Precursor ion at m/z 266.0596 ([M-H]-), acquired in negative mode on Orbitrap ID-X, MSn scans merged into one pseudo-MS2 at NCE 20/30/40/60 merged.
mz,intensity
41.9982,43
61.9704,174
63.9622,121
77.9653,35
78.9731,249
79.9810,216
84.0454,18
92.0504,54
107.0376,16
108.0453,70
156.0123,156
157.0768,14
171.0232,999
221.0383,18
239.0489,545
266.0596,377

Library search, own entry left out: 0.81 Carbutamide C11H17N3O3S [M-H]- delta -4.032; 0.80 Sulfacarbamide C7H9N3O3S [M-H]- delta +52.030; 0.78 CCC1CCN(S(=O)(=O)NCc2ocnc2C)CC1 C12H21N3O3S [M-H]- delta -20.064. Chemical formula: C11H13N3O3S. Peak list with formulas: 239.0489 C10H11N2O3S-; 171.0232 C6H7N2O2S-; 78.9731 HNO2S-. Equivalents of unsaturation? 7. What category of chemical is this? Benzenesulfonamides. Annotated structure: c1(NS(=O)(=O)c2ccc(N)cc2)onc(C)c1C. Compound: sulfisoxazole.
